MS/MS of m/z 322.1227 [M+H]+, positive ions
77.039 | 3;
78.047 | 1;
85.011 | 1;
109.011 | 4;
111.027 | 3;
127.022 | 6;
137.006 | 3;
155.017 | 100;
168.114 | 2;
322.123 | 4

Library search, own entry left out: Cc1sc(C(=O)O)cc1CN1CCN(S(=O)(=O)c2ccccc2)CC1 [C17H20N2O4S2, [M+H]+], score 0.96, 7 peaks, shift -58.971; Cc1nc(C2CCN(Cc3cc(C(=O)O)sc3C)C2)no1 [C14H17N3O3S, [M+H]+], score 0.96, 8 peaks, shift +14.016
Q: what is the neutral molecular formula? C15H19N3O3S
Proposed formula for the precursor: C15H20N3O3S+
Main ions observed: 155.017 C7H7O2S+, 137.006 C7H5OS+, 127.022 C6H7OS+, 111.027 C6H7S+, 109.011 C6H5S+
SMILES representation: Cc1noc(C2CCCN(Cc3cc(C(=O)O)sc3C)C2)n1
Identify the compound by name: 5-methyl-4-{[3-(3-methyl-1,2,4-oxadiazol-5-yl)piperidin-1-yl]methyl}thiophene-2-carboxylic acid
Instrument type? Bruker timsTOF Pro 2
Collision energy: stepped 20/40/60 eV
Collision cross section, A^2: 180.9
